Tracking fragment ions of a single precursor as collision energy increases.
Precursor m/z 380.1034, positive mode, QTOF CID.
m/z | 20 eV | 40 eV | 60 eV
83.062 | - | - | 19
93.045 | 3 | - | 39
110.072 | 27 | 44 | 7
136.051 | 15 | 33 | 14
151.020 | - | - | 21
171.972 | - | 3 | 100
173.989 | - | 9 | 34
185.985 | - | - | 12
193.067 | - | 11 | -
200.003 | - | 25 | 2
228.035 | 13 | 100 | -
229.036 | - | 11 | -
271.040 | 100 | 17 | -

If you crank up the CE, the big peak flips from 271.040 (C12H13Cl2N2O+) to 171.972 (C7H4Cl2N+).
- Precursor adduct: [M+H]+
- Assigned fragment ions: 271.040 C12H13Cl2N2O+, 228.035 C11H12Cl2N+, 200.003 C9H8Cl2N+, 173.989 C7H6Cl2N+, 171.972 C7H4Cl2N+, 136.051 C6H6N3O+, 110.072 C5H8N3+, 93.045 C5H5N2+
- Top-ranked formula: C17H19Cl2N5O
- Which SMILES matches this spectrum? c1cc(Cl)cc(Cl)c1N1CCCC(NC(=O)NCc2ccncn2)C1
